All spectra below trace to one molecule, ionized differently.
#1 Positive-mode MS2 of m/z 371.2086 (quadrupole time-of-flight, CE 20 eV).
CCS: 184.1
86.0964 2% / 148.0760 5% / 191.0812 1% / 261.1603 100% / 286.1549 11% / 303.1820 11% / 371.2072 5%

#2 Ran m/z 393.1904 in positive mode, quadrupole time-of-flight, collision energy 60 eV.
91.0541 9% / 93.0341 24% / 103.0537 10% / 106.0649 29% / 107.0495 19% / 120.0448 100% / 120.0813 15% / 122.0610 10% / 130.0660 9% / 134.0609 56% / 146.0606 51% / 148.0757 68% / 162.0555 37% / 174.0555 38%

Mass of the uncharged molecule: 370.2013 from 371.2086 as [M+H]+; 370.2012 from 393.1904 as [M+Na]+.
{"formula": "C20H26N4O3", "fragments": "from the [M+Na]+ precursor, 146.0606 C9H8NO+, 134.0609 C8H8NO+, 120.0448 C7H6NO+, 106.0649 C7H8N+, 93.0341 C6H5O+", "name": "4-[(5-cyclopropyl-1,2,4-oxadiazol-3-yl)methyl]-N-(pentan-3-yl)-3,4-dihydro-2H-1,4-benzoxazine-2-carboxamide", "smiles": "CCC(CC)NC(=O)C1CN(Cc2noc(C3CC3)n2)c2ccccc2O1"}
